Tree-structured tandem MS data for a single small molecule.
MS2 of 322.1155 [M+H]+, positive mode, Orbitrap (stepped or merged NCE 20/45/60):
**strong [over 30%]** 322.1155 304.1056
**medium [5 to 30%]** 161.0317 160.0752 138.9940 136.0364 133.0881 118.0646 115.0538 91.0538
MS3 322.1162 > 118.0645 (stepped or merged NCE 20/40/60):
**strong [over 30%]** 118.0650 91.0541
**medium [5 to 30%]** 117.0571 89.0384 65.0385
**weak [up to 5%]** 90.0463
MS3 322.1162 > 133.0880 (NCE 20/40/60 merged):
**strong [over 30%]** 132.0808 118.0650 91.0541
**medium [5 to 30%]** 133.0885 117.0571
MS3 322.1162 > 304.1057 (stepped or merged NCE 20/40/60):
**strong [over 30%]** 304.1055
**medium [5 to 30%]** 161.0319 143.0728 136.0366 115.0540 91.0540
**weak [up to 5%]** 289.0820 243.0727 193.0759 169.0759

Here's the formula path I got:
C16H15F3N3O+ -(C8H7F3N2O)-> C8H8N+
C16H15F3N3O+ -(C7H4F3N2O)-> C9H11N+
C16H15F3N3O+ -(H2O)-> C16H13F3N3+
Which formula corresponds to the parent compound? C16H14F3N3O
Translate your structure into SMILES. Cc1nc(C(=O)N2c3ccccc3CC2C)cc(C(F)(F)F)n1
